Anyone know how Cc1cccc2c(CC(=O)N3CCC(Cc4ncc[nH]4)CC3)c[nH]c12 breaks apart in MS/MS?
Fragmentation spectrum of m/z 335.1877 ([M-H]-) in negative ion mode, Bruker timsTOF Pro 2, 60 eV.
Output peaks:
{m=80.038;h=34 / m=142.067;h=17 / m=147.092;h=2 / m=162.102;h=13 / m=164.120;h=100}
